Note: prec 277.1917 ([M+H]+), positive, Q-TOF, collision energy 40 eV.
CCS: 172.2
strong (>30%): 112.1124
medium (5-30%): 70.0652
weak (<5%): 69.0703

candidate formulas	C9H24N8S (-0.1 ppm), C13H25FN2O3 (-1.8 ppm), C16H24N2O2 (+2.3 ppm), C14H29O3P (-3.6 ppm), C13H28N2O2S (-9.9 ppm); 8 CHNOPSFCl formulas within 10 ppm
formula	C16H24N2O2
smiles	COc1ccccc1NC(=O)CCN1CCC(C)CC1
